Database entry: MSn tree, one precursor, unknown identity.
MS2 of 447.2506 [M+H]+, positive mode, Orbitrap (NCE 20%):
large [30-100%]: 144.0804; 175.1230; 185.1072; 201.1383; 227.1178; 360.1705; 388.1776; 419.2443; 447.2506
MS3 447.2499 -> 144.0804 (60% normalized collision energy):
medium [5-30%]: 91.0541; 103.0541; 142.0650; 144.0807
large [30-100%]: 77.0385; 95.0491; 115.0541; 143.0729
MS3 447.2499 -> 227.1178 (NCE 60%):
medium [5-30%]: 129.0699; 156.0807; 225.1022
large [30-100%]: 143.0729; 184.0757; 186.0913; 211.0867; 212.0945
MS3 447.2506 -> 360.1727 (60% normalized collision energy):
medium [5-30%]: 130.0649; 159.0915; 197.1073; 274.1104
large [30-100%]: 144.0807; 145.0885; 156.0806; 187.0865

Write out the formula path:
C25H31N6O2+ -(C15H21N5O2)-> C10H10N+
formula: C25H30N6O2
smiles: Cc1cc(C(=O)NC(C)C)ccc1NC(=O)c1nnn(-c2cccc3c2CCN(C)C3)c1C
